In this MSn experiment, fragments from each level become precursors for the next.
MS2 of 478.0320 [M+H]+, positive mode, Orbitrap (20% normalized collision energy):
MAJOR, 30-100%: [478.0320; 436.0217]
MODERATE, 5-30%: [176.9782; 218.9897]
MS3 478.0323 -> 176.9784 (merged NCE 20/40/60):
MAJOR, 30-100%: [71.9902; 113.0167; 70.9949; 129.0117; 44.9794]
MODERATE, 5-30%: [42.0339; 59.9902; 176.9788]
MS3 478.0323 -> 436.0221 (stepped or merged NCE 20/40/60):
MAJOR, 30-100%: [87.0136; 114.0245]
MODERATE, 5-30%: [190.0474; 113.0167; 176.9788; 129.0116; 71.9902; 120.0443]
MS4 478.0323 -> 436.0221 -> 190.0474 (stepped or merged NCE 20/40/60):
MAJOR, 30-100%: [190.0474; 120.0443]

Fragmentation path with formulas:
C15H14F6N3O4S2+ -(C11H9F6NO2)-> C4H5N2O2S2+
C15H14F6N3O4S2+ -(C2H2O)-> C13H12F6N3O3S2+ -(C5H5F3N2O2S2)-> C8H7F3NO+
1. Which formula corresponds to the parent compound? C15H13F6N3O4S2
2. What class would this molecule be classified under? Benzenoids > Benzene and substituted derivatives > Sulfanilides
3. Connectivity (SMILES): O=C(C)Nc1nc(C)c(S(=O)(=O)Nc2ccc(C(O)(C(F)(F)F)C(F)(F)F)cc2)s1
